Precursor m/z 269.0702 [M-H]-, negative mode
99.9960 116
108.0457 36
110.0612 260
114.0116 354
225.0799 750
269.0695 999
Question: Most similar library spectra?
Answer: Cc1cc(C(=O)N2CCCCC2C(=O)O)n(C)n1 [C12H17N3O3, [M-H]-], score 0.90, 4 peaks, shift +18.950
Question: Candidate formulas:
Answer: C9H18O7S (+0.6 ppm), C12H15ClN2O3 (+1.3 ppm), C8H16F2N4S2 (-3.6 ppm), C10H11FN4O4 (+3.9 ppm), C10H12ClFN6 (-7.9 ppm); 29 CHNOPSFCl formulas within 10 ppm
Question: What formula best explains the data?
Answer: C12H15ClN2O3
Question: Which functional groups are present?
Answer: carboxylic acid, amide, piperidine, aryl chloride
Question: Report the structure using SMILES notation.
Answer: Cn1cc(Cl)cc1C(=O)N1CCCCC1C(=O)O
Question: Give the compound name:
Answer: (2R)-1-(4-chloro-1-methyl-1H-pyrrole-2-carbonyl)piperidine-2-carboxylic acid
Question: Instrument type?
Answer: Bruker timsTOF Pro 2
Question: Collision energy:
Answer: 20/40/60 eV combined
